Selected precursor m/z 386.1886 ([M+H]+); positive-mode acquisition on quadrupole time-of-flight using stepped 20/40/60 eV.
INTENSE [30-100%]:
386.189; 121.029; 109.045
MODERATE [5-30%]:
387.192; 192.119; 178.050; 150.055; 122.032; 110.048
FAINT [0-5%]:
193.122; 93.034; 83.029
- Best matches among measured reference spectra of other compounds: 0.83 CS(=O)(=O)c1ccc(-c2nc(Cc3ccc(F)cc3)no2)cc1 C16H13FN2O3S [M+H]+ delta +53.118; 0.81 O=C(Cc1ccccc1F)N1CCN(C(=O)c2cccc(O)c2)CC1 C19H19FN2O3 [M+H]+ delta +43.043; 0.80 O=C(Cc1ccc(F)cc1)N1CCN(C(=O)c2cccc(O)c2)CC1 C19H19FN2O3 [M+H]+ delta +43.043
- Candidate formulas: C23H28ClNO2 (+1.2 ppm), C21H24FN3O3 (+3.0 ppm), C16H30F3N3S2 (-5.2 ppm), C13H23F4N7O2 (-9.4 ppm); 73 CHNOPSFCl formulas within 10 ppm
- Empirical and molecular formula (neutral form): C21H24FN3O3
- Note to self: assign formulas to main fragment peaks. 192.119 C12H15FN+; 121.029 C7H5O2+; 109.045 C7H6F+
- Which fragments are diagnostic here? 109.045 = fluorobenzyl
- SMILES: NC(=O)COc1ccccc1C(=O)NC1CCN(Cc2ccc(F)cc2)CC1
